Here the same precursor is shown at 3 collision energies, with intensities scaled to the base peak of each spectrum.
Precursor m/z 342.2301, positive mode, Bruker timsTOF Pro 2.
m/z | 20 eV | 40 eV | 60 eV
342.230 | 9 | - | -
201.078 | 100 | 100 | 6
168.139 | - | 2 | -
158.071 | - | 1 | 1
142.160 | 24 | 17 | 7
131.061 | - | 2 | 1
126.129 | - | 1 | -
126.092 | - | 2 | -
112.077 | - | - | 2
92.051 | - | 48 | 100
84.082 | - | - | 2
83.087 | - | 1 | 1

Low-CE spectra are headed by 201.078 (C10H9N4O+); high-CE spectra are headed by 92.051 (C6H6N+).
{"adduct": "[M+H]+", "fragments": "201.078 C10H9N4O+, 142.160 C9H20N+, 92.051 C6H6N+", "formula": "C19H27N5O", "smiles": "CC(C)C1CCCN(C(=O)Nc2ccnn2Cc2ccccn2)CC1", "name": "4-(propan-2-yl)-N-{1-[(pyridin-2-yl)methyl]-1H-pyrazol-5-yl}azepane-1-carboxamide"}
